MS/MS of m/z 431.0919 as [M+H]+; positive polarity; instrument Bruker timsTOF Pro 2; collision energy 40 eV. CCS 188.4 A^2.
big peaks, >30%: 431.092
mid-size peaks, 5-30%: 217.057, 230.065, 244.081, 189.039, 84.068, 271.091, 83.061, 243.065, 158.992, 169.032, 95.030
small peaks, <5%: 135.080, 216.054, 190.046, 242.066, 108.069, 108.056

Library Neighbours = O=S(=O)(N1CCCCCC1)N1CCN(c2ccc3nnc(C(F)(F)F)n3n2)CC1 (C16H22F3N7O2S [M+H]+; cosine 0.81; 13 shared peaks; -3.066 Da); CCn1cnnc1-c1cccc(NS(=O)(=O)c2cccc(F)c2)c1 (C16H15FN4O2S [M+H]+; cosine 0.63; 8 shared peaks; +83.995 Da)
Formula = C16H14F4N6O2S
Smiles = O=S(=O)(c1cccc(F)c1)N1CCN(c2ccc3nnc(C(F)(F)F)n3n2)CC1
